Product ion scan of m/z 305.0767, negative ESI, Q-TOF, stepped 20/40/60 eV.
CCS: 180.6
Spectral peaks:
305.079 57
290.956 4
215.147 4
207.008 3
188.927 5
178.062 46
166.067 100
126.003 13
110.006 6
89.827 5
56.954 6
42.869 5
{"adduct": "[M-H]-", "neutral_mass": "306.0838", "formula": "C15H15FN2O2S", "smiles": "NC(=O)C(CNC(=O)c1ccsc1)Cc1ccc(F)cc1"}
